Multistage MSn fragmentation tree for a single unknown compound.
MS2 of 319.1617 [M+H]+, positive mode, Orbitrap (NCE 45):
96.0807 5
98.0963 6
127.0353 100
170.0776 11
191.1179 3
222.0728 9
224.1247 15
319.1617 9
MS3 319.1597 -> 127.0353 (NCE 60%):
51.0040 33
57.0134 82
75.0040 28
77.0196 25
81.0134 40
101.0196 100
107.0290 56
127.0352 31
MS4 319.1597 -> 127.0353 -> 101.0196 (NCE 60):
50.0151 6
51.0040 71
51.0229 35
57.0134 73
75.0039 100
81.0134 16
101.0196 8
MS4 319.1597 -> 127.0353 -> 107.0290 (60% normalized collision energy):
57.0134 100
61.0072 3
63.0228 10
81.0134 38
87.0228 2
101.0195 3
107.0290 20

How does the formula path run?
C18H21F2N2O+ -(C11H16N2O)-> C7H5F2+ -(C2H2)-> C5H3F2+
C18H21F2N2O+ -(C11H16N2O)-> C7H5F2+ -(FH)-> C7H4F+
- What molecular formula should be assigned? C18H20F2N2O
- Inferred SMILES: Fc1cccc(F)c1CN1CCCC(COc2ccncc2)C1
